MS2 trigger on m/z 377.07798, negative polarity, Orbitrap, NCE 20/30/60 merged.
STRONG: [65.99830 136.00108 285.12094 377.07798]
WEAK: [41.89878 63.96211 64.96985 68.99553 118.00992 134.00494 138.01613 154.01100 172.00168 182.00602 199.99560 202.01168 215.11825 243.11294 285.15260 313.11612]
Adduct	[M-H]-
Formula	C15H17F3N2O4S
Smiles	O=S(=O)(NC1CCCCCC1)c1ccc(-c2cc(C(F)(F)F)on2)o1
Name	N-CYCLOHEPTYL-5-[5-(TRIFLUOROMETHYL)-1,2-OXAZOL-3-YL]FURAN-2-SULFONAMIDE
